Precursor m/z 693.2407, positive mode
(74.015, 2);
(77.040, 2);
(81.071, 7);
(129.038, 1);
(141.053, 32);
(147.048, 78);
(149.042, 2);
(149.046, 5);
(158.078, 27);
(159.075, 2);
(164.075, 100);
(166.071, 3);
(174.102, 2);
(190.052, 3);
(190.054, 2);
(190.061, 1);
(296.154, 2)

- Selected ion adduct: [2M+H]+
- Candidate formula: C15H20F2N2O3S
- What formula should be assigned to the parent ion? C30H41F4N4O6S2+
- Interpreted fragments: 164.075 C6H14NO2S+, 81.071 C6H9+
- Give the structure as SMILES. O=C(NCCc1c(F)cccc1F)NCC1CCS(=O)(=O)CC1
- Instrument: Bruker timsTOF Pro 2
- Energy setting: 60 eV
- Collision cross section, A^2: 244.5
